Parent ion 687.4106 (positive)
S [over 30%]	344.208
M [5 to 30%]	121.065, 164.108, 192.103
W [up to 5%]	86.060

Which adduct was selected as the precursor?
[2M+H]+
Give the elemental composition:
C18H25N5O2
Resolved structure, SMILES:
Cc1nnc2n1CC(NCc1ccccc1OCC(=O)N(C)C)CC2
MS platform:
Bruker timsTOF Pro 2
Energy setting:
20/40/60 eV combined
CCS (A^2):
261.9
